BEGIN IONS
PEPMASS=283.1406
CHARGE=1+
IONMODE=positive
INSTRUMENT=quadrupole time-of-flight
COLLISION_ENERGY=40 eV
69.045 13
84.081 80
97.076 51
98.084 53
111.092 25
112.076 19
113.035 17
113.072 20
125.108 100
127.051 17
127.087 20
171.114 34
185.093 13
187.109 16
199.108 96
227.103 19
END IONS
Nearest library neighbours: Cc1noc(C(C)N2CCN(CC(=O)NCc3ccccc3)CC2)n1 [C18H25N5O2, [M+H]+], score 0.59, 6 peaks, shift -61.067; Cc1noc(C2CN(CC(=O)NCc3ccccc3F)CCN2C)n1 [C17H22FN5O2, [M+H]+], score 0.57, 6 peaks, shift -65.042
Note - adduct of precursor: [M+H]+
Neutral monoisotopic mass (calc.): 282.1328
Elemental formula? C12H18N4O4
Fragment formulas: 199.108 C9H15N2O3+; 125.108 C7H13N2+; 84.081 C5H10N+
Annotated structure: Cc1noc(COCC(=O)N2CCCNC(=O)C2C)n1
